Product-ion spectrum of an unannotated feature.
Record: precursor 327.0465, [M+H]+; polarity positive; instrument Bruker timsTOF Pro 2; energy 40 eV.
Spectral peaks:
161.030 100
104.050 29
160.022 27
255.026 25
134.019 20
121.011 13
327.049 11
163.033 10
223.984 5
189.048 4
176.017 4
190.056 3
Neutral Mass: 326.0395
Precursor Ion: C13H15N2O4S2+
Formula: C13H14N2O4S2
Smiles: CC(C(=O)O)N(C)S(=O)(=O)c1csc(-c2ccccc2)n1
